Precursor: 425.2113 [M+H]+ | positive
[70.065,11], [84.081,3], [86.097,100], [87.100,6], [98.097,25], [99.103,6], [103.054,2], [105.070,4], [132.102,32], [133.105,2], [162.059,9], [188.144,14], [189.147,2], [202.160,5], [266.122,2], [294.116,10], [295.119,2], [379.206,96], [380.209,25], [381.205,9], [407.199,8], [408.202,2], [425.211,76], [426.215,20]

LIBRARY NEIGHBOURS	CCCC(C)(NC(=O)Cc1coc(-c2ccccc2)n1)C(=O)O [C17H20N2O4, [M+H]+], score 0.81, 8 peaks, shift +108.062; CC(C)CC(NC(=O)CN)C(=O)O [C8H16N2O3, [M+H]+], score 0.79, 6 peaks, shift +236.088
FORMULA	C21H32N2O5S
FRAGMENTS	379.206 C20H31N2O3S+, 188.144 C13H18N+, 132.102 C6H14NO2+, 98.097 C6H12N+, 86.097 C5H12N+
DIAGNOSTIC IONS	86.097 = leucine/isoleucine immonium
SMILES	CC(C)CC(NC(=O)CCc1ccc(S(=O)(=O)N2CCCCCC2)cc1)C(=O)O
INSTRUMENT	Bruker timsTOF Pro 2
COLLISION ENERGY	stepped 20/40/60 eV
CCS	194.5
